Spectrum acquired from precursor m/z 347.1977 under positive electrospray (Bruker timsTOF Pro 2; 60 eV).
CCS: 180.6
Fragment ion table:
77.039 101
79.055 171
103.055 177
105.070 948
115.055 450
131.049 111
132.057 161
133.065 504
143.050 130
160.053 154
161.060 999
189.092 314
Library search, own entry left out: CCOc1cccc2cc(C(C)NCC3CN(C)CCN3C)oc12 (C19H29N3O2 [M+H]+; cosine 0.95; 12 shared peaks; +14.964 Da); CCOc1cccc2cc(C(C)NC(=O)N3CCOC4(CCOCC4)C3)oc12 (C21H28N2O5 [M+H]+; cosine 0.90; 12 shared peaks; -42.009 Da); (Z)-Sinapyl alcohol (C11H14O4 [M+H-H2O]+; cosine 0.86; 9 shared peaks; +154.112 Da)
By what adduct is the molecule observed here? [M+H]+
Possible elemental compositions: C19H32ClFS (+2.0 ppm), C19H26N2O4 (+3.4 ppm), C14H27ClN6O2 (+5.8 ppm), C24H26O2 (-8.3 ppm), C16H28ClFN4O (-9.1 ppm); 38 CHNOPSFCl formulas within 10 ppm
Predicted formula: C19H26N2O4
Interpreted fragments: 189.092 C12H13O2+, 161.060 C10H9O2+, 133.065 C9H9O+, 115.055 C9H7+, 105.070 C8H9+
Unsaturation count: 8
Annotation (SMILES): CCOc1cccc2cc(C(C)NC(=O)NC3CCOC(C)C3)oc12
Known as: 3-[1-(7-ethoxy-1-benzofuran-2-yl)ethyl]-1-(2-methyloxan-4-yl)urea
